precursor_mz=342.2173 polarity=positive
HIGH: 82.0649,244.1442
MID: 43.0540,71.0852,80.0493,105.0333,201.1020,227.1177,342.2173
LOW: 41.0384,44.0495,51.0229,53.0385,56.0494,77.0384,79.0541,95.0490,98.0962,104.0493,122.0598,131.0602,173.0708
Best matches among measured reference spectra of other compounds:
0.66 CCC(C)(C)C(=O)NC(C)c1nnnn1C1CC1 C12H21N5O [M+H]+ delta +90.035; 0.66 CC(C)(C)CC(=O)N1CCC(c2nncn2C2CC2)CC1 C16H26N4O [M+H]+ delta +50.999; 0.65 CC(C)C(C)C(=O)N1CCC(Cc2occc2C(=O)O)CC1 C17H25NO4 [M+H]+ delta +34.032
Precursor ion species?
[M+H]+
Deduce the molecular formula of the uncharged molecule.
C20H27N3O2
Product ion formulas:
244.1442 C14H18N3O+; 227.1177 C14H15N2O+; 105.0333 C7H5O+; 82.0649 C5H8N+; 71.0852 C5H11+
Name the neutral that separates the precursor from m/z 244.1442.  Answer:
C6H10O
Q: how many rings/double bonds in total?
9
Which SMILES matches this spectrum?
CCC(CC)C(=O)N1CCC(Cc2nnc(-c3ccccc3)o2)CC1
MS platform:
Orbitrap ID-X, MSn scans merged into one pseudo-MS2
CE:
NCE 20/30/40/60 merged
